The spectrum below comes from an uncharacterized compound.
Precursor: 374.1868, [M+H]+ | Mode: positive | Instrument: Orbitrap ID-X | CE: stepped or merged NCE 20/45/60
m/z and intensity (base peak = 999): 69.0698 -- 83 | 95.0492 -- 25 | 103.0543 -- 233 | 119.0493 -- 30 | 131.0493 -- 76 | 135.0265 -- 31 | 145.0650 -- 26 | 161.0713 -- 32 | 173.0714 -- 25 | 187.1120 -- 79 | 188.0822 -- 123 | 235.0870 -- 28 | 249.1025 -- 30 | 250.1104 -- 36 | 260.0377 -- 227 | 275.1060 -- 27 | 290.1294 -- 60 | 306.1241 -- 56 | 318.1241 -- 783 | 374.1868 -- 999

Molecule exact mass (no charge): 373.1790. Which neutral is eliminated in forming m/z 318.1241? C4H8. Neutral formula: C23H23N3O2. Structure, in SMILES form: COc1ccc(-n2nc(-c3ccc4c(c3)CCC(C)(C)O4)cc2CC#N)cc1.
